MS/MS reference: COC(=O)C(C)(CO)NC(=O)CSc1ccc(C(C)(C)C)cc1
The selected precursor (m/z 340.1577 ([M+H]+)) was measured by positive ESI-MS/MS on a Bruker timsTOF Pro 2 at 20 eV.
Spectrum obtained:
{"peaks": [[340.1585, 127], [322.1482, 173], [308.1323, 68], [280.1375, 274], [206.0640, 25], [179.0895, 40], [151.0220, 22], [134.0821, 1000], [116.0714, 249], [84.0449, 42], [74.0604, 157]]}
CCS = 182.1
